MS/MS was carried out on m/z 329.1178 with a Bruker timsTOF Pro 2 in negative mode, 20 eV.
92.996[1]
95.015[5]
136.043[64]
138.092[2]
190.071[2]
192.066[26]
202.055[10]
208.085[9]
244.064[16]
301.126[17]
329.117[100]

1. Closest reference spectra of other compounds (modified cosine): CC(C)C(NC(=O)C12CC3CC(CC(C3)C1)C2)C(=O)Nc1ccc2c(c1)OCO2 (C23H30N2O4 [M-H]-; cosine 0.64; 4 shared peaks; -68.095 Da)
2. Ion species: [M-H]-
3. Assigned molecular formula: C14H22N2O5S
4. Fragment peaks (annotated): 244.064 C10H14NO4S-; 202.055 C8H12NO3S-; 192.066 C10H10NO3-; 136.043 C4H10NO2S-; 95.015 C5H3O2-
5. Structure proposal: CCC1(O)CN(C(=O)c2ccc(S(=O)(=O)NC(C)(C)C)o2)C1
